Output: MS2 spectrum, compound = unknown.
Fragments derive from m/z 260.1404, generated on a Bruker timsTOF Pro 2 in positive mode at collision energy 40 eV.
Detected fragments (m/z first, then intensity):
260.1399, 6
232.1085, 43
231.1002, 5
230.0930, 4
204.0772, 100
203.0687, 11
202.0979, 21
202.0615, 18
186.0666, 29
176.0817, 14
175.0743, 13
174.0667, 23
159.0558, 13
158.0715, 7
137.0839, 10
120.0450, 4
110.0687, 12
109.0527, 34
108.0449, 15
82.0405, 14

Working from [M+H]+: M = 260.1404 - 1.0073 = 259.1331 Da.
Against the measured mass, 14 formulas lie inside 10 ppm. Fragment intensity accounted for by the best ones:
C6H19ClFN7O +2.9 ppm, 77%
C14H17N3O2 +4.0 ppm, 94%
C11H21ClF3N +6.4 ppm, 47%
C7H14FN9O +10.0 ppm, 51%
Record: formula C14H17N3O2; mass accuracy +4.0 ppm; RDBE 8; chosen by fragment support.
Annotated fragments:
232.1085 C12H14N3O2+, loss of ethylene (C2H4)
204.0772 C10H10N3O2+, loss of C4H8
186.0666 C10H8N3O+, loss of C4H10O
174.0667 C9H8N3O+, loss of C5H10O
109.0527 C6H7NO+, loss of C8H11N2O
With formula C14H17N3O2, the structure that explains the spectrum is CCOc1ccc(Nc2nccn(CC)c2=O)cc1.
